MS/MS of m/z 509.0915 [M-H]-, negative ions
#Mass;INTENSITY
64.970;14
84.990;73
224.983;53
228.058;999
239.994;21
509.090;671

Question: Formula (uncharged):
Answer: C24H22ClF3N2O3S
Question: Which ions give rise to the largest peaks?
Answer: 228.058 C14H11ClN-; 84.990 CF3O-
Question: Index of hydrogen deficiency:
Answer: 13
Question: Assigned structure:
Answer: O=S(=O)(NCCCN1c2ccccc2CCc2ccc(Cl)cc21)c1ccc(OC(F)(F)F)cc1
Question: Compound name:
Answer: RTC-5
Question: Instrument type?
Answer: Orbitrap ID-X
Question: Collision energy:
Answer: merged NCE 20/45/60
